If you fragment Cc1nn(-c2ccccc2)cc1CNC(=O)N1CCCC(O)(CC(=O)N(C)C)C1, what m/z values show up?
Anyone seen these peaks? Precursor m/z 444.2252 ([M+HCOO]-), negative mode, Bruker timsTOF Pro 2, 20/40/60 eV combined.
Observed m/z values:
| m/z | rel. int. | ion |
|---|---|---|
| 157.0771 | 5 | C10H9N2- |
| 212.0833 | 18 | C12H10N3O- |
| 311.1514 | 100 | C17H19N4O2- |
| 444.2236 | 9 |  |
